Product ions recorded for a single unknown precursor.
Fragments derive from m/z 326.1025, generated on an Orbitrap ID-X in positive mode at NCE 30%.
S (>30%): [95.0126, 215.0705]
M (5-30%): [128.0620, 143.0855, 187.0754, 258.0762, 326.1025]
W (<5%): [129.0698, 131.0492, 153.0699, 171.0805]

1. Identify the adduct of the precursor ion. [M+H]+
2. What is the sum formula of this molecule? C18H15NO5
3. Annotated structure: O=C(NCCc1ccc(OC(=O)c2ccco2)cc1)c1ccco1
